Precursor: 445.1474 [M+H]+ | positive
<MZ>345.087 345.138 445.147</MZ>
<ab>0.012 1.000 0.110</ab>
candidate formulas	C20H24N6O2S2 (-0.2 ppm), C19H24Cl2F2N6 (-1.4 ppm), C21H27Cl2F5 (-2.0 ppm), C15H30ClF4N2O2PS (+2.5 ppm), C19H29Cl2F3N2S (+4.6 ppm); 139 CHNOPSFCl formulas within 5 ppm
formula	C20H24N6O2S2
smiles	Cc1cccc(C(=O)NC(c2nnc(SCC(=O)Nc3nccs3)n2C)C(C)C)c1
instrument	Orbitrap ID-X
collision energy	NCE 15%
